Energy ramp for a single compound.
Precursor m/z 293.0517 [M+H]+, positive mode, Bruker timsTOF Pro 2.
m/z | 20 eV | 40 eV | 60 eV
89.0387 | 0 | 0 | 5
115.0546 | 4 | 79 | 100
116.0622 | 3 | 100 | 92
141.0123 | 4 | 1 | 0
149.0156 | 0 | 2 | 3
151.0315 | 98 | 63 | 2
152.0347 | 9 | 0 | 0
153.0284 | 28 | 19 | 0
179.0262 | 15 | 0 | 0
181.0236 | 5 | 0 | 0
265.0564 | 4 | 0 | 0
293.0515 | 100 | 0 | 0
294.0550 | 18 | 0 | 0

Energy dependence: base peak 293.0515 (C14H14ClN2OS+) at low CE -> 115.0546 (C9H7+) at high CE.
Label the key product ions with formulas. 179.0262 C10H8ClO+, 151.0315 C9H8Cl+, 116.0622 C9H8+, 115.0546 C9H7+. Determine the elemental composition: C14H13ClN2OS. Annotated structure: c1(Cl)ccc(C2(C(=O)Nc3nc(C)cs3)CC2)cc1.
